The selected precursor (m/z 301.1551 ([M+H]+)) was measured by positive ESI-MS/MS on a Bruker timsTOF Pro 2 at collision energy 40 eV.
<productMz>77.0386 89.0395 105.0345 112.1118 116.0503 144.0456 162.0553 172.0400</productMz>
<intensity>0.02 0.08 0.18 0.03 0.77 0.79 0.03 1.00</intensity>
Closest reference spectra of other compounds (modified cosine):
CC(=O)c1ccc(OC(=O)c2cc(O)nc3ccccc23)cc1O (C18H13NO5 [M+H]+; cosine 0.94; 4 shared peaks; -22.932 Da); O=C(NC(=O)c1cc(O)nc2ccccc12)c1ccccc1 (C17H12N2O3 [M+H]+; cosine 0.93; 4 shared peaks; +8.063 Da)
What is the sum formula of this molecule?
C17H20N2O3
Identify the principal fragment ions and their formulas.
172.0400 C10H6NO2+; 144.0456 C9H6NO+; 116.0503 C8H6N+; 105.0345 C7H5O+
Molecular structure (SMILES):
O=C(c1ncoc1-c1ccccc1)N1CCCCC(CO)C1
